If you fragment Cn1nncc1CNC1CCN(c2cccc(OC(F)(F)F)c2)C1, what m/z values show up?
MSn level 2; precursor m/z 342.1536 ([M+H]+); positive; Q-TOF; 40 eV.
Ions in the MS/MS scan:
tall (over 30%) | 84.0562 [C3H6N3+] / 228.0633 [C11H9F3NO+]
medium (5 to 30%) | 82.0657 [C5H8N+] / 230.0788 [C11H11F3NO+] / 188.0321 [C8H5F3NO+] / 190.0478 [C8H7F3NO+] / 243.0747 [C11H10F3N2O+]
short (up to 5%) | 142.0655 [C10H8N+] / 204.0632 [C9H9F3NO+] / 115.0545 [C9H7+] / 202.0483 [C9H7F3NO+] / 259.1053 [C12H14F3N2O+] / 203.0553 / 143.0726 / 175.0368 [C8H6F3O+] / 188.0504 [C11H7FNO+] / 216.0636 [C10H9F3NO+]
